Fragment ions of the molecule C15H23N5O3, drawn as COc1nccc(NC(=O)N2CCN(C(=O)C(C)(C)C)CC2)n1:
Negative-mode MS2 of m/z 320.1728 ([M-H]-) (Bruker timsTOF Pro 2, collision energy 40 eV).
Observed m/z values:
**strong (30-100%)** 100.077 [C5H10NO-] 169.135 [C9H17N2O-]
**medium (5-30%)** 124.051 [C5H6N3O-]
**weak (0-5%)** 167.119 [C9H15N2O-] 140.108 [C8H14NO-]
Collision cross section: 185.8
